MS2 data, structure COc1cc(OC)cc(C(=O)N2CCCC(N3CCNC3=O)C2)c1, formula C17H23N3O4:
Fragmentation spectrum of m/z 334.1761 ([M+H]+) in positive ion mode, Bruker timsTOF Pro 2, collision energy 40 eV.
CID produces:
ABUNDANT [above 30% of base peak]: [137.060 [C8H9O2+] 165.055 [C9H9O3+]]
LESS ABUNDANT [5-30%]: [77.039 [C6H5+] 107.049 [C7H7O+] 122.037]
LOW ABUNDANCE [below 5%]: [109.065 [C7H9O+]]
Ion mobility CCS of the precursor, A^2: 179.1
